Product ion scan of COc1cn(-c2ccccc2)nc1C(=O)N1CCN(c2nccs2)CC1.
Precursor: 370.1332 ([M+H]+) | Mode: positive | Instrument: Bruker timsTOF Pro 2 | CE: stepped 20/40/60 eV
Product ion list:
intense (above 30% of base peak): 370.134 [C18H20N5O2S+]; 201.067 [C11H9N2O2+]
moderate (5-30%): 104.050; 77.039 [C6H5+]
faint (below 5%): 186.043; 158.048
CCS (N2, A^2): 186.3
